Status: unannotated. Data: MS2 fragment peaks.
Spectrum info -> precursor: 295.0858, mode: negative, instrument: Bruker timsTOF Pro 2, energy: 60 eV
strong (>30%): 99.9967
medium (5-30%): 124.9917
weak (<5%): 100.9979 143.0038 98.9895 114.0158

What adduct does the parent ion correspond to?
[M-H]-
What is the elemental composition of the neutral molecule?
C14H17ClN2O3
Compound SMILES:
COC(=O)C1C2CCC(C2)C1NC(=O)c1cc(Cl)c[nH]1
